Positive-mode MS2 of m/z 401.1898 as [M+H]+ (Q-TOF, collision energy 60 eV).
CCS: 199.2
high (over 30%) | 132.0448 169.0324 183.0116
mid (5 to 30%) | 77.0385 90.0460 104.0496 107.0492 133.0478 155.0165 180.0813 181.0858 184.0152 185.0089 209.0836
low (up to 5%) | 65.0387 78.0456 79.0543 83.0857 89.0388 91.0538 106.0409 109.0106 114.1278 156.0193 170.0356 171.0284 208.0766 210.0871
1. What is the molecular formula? C22H28N2O3S
2. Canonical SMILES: CN(Cc1ccccc1NC(=O)c1cccc(S(C)(=O)=O)c1)C1CCCCC1
